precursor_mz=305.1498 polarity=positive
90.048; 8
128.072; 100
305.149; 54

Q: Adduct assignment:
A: [M+H]+
Q: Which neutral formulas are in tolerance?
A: C16H20N2O4 (+0.7 ppm), C14H22F2N2OS (+1.4 ppm), C11H23F3N2O2S (-2.3 ppm), C9H17F5N6 (-3.2 ppm), C16H23ClF2O (+6.5 ppm); 29 CHNOPSFCl formulas within 10 ppm
Q: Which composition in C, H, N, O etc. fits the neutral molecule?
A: C16H20N2O4
Q: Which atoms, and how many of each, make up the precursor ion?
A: C16H21N2O4+
Q: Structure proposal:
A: CC(=O)NCc1ccc(C(=O)N2CCC(C)(C(=O)O)C2)cc1
Q: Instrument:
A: Bruker timsTOF Pro 2
Q: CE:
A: 20 eV
Q: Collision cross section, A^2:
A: 191.0
